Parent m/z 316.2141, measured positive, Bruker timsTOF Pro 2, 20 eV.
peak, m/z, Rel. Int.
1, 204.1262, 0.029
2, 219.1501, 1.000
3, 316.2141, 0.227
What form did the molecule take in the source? [M+H]+. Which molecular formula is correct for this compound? C17H25N5O. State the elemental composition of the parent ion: C17H26N5O+. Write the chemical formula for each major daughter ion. 219.1501 C13H19N2O+. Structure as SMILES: CCOc1ccccc1N1CCN(Cc2nnc(C)n2C)CC1.
